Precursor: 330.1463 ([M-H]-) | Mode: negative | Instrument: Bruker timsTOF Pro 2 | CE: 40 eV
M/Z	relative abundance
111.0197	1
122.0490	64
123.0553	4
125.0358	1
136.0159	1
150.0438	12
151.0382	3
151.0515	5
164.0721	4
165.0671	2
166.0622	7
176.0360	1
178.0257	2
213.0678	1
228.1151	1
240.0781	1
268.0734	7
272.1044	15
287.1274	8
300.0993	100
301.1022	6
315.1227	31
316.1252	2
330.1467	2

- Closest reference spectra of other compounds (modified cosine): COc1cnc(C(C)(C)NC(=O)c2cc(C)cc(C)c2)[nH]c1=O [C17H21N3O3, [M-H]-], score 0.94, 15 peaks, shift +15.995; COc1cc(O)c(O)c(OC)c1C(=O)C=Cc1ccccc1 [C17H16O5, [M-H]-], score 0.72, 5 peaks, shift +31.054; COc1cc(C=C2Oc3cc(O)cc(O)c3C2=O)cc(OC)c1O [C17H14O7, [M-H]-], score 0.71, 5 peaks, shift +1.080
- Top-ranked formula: C17H21N3O4
- Major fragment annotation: 315.1227 C16H17N3O4-, 300.0993 C15H14N3O4-, 272.1044 C14H14N3O3-, 150.0438 C7H6N2O2-, 122.0490 C6H6N2O-
- Can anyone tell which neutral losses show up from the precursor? CH3 (a methyl radical) to 315.1227
- SMILES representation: COc1cc(C)ccc1C(=O)NC(C)(C)c1ncc(OC)c(=O)[nH]1
